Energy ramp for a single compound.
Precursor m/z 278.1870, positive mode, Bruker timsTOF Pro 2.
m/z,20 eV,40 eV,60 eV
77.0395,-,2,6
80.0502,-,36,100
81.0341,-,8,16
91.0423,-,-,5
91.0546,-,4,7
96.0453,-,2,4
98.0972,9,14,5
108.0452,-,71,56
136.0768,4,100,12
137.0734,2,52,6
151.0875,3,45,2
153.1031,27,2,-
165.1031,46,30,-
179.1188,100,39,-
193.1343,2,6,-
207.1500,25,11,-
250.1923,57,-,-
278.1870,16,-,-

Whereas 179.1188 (C10H15N2O+) is the most intense fragment under gentle conditions, 80.0502 (C5H6N+) prevails under harsh ones.
{"adduct": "[M+H]+", "fragments": "250.1923 C14H24N3O+; 207.1500 C12H19N2O+; 179.1188 C10H15N2O+; 165.1031 C9H13N2O+; 153.1031 C8H13N2O+; 151.0875 C8H11N2O+; 137.0734 C7H9N2O+; 136.0768 C8H10NO+", "formula": "C15H23N3O2", "smiles": "CCOc1cccc(CN2CCCNC(=O)C2CC)n1"}
